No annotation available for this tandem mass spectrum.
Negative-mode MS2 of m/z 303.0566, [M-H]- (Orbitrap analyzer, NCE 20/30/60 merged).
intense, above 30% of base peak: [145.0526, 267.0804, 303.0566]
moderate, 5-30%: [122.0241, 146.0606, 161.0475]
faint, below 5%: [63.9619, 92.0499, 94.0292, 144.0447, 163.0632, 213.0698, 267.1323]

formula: C12H17ClN2O3S
groups: amide; sulfonamide; benzene ring
smiles: CC(C)NS(=O)(=O)c1ccc(NC(=O)C(C)Cl)cc1
